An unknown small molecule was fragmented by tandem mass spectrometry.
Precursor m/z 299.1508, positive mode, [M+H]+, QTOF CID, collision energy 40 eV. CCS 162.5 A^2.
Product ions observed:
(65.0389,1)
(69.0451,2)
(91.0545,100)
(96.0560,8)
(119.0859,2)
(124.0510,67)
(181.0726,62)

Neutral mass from [M+H]+: 299.1508 - 1.0073 = 298.1435 Da.
Formula: C16H18N4O2, +1.8 ppm, RDBE 10 (one of 28 candidates at 10 ppm).
Major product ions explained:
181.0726 C7H9N4O2+, loss of C9H10
91.0545 C7H7+, loss of C9H12N4O2; benzyl/tropylium
For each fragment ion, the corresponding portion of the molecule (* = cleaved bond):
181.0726 *n1cnc2c1c(=O)n(C)c(=O)n2C
91.0545 *Cc1ccccc1
Record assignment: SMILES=C(CCn1cnc2c1c(=O)n(C)c(=O)n2C)c1ccccc1; formula=C16H18N4O2
